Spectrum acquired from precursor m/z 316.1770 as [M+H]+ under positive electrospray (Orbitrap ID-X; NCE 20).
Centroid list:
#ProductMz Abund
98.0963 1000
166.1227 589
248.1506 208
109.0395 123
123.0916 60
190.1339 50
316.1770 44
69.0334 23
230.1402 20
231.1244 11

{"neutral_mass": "315.1695", "precursor_ion": "C16H22N5O2+", "fragments": "248.1506 C12H18N5O+, 166.1227 C10H16NO+, 98.0963 C6H12N+", "formula": "C16H21N5O2", "rdbe": "9", "groups": "amide, pyrazole", "smiles": "n1cc(-c2nc(C3CCCCCN3C(=O)C3CC3)no2)cn1C"}
